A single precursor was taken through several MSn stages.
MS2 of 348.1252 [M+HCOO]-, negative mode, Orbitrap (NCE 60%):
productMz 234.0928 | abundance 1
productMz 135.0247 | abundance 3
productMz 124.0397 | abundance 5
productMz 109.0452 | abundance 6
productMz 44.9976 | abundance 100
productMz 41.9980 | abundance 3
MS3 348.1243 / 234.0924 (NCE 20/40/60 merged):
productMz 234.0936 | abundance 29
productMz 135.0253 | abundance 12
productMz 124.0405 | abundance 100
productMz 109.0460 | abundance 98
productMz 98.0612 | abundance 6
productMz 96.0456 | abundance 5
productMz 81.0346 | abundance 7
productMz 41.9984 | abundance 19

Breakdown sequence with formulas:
C18H19FNO5-, minus C2H7FO4 gives C16H12NO-
Formula: C17H18FNO3
Smiles: O=C(Cc1ccc(F)cc1)NCC(O)(c1ccco1)C1CC1
